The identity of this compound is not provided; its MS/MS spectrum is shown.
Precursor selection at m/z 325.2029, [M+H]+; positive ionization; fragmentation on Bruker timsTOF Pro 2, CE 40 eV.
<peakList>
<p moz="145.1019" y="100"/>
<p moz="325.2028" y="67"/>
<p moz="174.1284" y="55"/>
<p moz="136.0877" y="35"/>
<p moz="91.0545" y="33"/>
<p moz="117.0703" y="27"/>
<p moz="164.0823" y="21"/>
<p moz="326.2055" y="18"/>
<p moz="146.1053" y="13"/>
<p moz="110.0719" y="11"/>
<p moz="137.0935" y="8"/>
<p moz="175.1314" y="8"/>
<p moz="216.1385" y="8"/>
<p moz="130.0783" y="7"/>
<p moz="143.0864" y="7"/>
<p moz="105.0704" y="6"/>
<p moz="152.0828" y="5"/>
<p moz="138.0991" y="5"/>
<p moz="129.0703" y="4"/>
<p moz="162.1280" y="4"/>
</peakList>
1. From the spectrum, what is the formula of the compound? C19H24N4O
2. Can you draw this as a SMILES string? Cc1nnc2n1CC(C(=O)N1CC(C)CC1c1ccccc1)CC2
